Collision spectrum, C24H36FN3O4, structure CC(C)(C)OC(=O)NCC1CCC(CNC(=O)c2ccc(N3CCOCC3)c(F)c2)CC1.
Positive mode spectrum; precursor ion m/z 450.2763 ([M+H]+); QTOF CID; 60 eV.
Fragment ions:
strong (>30%): 208.078 [C11H11FNO2+]
medium (5-30%): 138.073 [C8H9FN+] 138.069 123.044 [C7H7O2+] 182.105 [C9H14N2O2+]
weak (<5%): 182.098 [C10H13FNO+] 137.042 164.049
Collision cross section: 212.4
